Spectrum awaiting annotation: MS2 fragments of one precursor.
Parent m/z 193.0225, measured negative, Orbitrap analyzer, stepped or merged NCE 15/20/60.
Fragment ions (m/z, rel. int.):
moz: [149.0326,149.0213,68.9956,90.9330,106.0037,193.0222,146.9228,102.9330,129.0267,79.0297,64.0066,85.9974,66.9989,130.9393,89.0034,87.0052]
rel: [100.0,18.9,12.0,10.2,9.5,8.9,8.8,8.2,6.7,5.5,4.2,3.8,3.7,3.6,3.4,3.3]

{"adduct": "[M-H]-", "neutral_mass": "194.0303", "precursor_ion": "C6H4F3N2O2-", "fragments": "149.0326 C5H4F3N2-, 129.0267 C5H3F2N2-, 79.0297 C4H3N2-, 68.9956 CF3-, 64.0066 C3N2-", "neutral_losses": "CO2 (carbon dioxide) to 149.0326", "formula": "C6H5F3N2O2", "rdbe": "4", "groups": "carboxylic acid, pyrazole, trifluoromethyl", "smiles": "Cn1ncc(C(=O)O)c1C(F)(F)F", "name": "1-methyl-5-(trifluoromethyl)-1H-pyrazole-4-carboxylic acid"}
